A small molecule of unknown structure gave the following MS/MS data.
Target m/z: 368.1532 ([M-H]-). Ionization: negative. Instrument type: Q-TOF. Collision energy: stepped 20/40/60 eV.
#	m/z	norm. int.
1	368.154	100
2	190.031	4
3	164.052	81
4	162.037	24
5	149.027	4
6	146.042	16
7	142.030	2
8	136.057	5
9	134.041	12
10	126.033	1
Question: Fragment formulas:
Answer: 190.031 C10H5FNO2-, 164.052 C9H7FNO-, 162.037 C9H5FNO-, 146.042 C9H5FN-, 136.057 C8H7FN-, 134.041 C8H5FN-
Question: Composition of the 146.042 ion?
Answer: C9H5FN-
Question: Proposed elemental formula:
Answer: C19H20FN5O2
Question: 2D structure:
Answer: C1C(=O)Nc2cc(F)ccc2C1C(=O)NC1CCCN(c2cccnn2)C1
Question: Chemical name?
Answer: 7-fluoro-2-oxo-N-[1-(pyridazin-3-yl)piperidin-3-yl]-1,2,3,4-tetrahydroquinoline-4-carboxamide
